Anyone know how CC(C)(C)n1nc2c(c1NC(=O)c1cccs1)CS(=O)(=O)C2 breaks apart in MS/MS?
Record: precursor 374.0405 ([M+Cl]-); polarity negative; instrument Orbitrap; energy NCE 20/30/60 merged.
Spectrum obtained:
82.9954:12[C4H3S-] 190.0201:6 217.0305:22 218.0387:8[C10H8N3OS-] 274.1018:100[C14H16N3OS-] 338.0641:47[C14H16N3O3S2-]
